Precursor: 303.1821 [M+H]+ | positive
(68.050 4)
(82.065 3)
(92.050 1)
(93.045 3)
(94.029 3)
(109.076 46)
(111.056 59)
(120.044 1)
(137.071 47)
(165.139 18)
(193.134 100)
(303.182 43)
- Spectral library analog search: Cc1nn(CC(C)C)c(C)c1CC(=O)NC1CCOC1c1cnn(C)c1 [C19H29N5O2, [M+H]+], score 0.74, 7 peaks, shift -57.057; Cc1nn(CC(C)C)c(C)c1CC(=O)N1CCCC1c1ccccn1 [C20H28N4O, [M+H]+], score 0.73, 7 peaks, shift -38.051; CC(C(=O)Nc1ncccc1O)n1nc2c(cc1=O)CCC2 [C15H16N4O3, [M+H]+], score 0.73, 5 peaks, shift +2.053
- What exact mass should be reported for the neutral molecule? 302.1743
- Which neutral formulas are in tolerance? C16H22N4O2 (+1.8 ppm), C13H23FN4O3 (-2.0 ppm), C10H24F2N4O4 (-5.8 ppm), C11H22F4N4O (+6.1 ppm), C15H26O6 (+6.2 ppm); 16 CHNOPSFCl formulas within 10 ppm
- Neutral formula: C16H22N4O2
- What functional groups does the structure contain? amide, pyridine, pyrazole
- SMILES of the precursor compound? Cc1nn(CC(C)C)c(C)c1CC(=O)Nc1ncccc1O
- MS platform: Bruker timsTOF Pro 2
- CE: stepped 20/40/60 eV
- CCS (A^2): 177.0
